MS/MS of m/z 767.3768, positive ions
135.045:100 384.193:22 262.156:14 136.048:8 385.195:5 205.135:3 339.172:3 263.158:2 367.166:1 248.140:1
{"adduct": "[2M+H]+", "formula": "C21H25N3O4", "fragments": "384.193 C21H26N3O4+; 262.156 C14H20N3O2+; 135.045 C8H7O2+", "groups": "amide, aniline nitrogen, benzene ring", "smiles": "CCCC(=O)Nc1cccc(NCC(=O)NCc2ccc3c(c2)OCO3)c1C", "instrument": "Bruker timsTOF Pro 2", "collision_energy": "40 eV", "ccs": "272.5"}
